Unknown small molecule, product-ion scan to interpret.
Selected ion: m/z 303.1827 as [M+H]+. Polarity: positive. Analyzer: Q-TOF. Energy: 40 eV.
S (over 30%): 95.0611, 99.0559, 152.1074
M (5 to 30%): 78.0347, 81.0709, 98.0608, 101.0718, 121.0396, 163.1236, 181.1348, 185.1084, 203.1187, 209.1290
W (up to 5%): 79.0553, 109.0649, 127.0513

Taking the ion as [M+H]+, the neutral mass is 303.1827 - 1.0073 = 302.1754 Da.
My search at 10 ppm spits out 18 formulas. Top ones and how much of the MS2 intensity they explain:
C13H23FN4O3 0.0 ppm, 87%
C16H22N4O2 +3.8 ppm, 100%
C9H19FN10O +8.9 ppm, 99%
C16H22N4O2 explains m/z 127.0513 as C5H7N2O2+, a fragment for which C9H19FN10O has no subformula.
Taking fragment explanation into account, C16H22N4O2 ranks highest (+3.8 ppm; RDBE 8).
Formulas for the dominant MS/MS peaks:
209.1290 C11H17N2O2+, loss of C5H6N2
203.1187 C12H15N2O+, loss of C4H8N2O
163.1236 C10H15N2+, loss of C6H8N2O2
152.1074 C9H14NO+, loss of C7H9N3O
99.0559 C4H7N2O+, loss of C12H16N2O
98.0608 C5H8NO+, loss of C11H15N3O
95.0611 C5H7N2+, loss of C11H16N2O2
81.0709 C6H9+, loss of C10H14N4O2
78.0347 C5H4N+, loss of C11H19N3O2
Substructure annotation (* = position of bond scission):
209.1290 *C1CCC(C(=O)N2CCNC(=O)C2)CC1
203.1187 *C(=O)C1CCC(Nc2ccccn2)CC1
163.1236 *CCC(CC*)Nc1ccccn1
99.0559 *N1CCNC(=O)C1
What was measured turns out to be N1CCN(C(=O)C2CCC(Nc3ccccn3)CC2)CC1=O, i.e. C16H22N4O2.
